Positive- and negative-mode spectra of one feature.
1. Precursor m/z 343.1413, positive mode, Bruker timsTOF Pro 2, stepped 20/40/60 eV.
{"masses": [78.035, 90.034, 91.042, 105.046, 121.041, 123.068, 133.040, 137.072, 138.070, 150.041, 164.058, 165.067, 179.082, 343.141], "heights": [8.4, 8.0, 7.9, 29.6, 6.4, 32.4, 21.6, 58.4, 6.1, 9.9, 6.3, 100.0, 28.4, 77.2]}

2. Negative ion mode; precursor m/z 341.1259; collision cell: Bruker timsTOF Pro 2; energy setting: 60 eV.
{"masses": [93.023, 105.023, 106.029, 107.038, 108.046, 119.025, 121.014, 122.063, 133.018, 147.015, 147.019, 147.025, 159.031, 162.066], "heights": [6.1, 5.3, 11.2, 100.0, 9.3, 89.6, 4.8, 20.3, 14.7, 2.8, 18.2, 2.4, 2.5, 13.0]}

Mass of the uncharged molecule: 342.1340 from 343.1413 as [M+H]+; 342.1332 from 341.1259 as [M-H]-.
Give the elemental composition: C17H18N4O4. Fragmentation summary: from the [M+H]+ precursor, 179.082 C9H11N2O2+; 165.067 C8H9N2O2+; 137.072 C7H9N2O+; 105.046 C6H5N2+; 78.035 C5H4N+. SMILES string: N(Cc1ccnc(OC)c1)c1nc(-c2ccc(OC)c(OC)c2)no1. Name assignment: 3-(3,4-dimethoxyphenyl)-N-[(2-methoxypyridin-4-yl)methyl]-1,2,4-oxadiazol-5-amine.
